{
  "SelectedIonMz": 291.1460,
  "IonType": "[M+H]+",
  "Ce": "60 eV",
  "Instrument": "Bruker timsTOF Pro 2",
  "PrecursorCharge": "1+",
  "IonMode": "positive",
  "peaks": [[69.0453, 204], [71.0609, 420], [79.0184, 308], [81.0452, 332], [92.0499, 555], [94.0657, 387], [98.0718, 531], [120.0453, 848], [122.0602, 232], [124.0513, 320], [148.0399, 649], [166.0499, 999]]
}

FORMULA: C14H18N4O3
RDBE: 8
GROUPS: ester; amide; pyrazole
SMILES: CCOC(=O)c1c(C)[nH]c(C(=O)Nc2cnn(C)c2)c1C
